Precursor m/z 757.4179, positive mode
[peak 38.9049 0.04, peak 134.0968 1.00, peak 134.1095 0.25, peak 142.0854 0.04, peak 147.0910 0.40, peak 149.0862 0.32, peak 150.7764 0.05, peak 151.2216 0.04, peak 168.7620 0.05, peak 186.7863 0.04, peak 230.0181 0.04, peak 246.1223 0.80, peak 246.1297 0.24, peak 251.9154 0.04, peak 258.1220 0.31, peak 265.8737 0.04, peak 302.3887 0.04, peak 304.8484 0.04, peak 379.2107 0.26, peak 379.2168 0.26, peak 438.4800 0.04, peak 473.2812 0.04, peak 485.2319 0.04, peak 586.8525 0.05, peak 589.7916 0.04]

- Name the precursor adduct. [2M+H]+
- Deduce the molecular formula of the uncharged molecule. C22H26N4O2
- SMILES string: C1CN(c2ccccn2)CCN1C(=O)C1CC(=O)N(c2ccccc2CC)C1
- Instrument: Bruker timsTOF Pro 2
- Energy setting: 60 eV
- Collision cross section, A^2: 273.7
